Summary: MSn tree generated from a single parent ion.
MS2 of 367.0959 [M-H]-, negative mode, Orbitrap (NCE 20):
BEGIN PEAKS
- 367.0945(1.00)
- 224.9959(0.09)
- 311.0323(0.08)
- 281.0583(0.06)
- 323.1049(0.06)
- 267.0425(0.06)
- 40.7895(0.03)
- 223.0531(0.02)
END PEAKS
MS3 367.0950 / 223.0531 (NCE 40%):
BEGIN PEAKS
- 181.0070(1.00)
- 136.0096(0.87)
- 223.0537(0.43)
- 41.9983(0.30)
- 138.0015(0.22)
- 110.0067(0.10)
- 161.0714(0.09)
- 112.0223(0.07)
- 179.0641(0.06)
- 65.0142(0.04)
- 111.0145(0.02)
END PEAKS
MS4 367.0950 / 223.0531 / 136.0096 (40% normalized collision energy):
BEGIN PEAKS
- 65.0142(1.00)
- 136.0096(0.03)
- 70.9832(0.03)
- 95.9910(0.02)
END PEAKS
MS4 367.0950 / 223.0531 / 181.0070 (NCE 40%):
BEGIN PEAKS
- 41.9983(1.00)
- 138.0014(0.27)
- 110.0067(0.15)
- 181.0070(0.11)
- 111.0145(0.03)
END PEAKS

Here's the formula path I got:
C16H19N2O6S-, minus C6H8O4 gives C10H11N2O2S-, minus C4H7O2 gives C6H4N2S-
C16H19N2O6S-, minus C6H8O4 gives C10H11N2O2S-, minus C3H6 gives C7H5N2O2S-
Q: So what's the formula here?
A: C16H20N2O6S
Q: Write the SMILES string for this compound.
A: Cc1c(C(=O)O)sc2[nH]c(=O)n(C(C)(C)C(=O)OC(C)(C)C)c(=O)c12
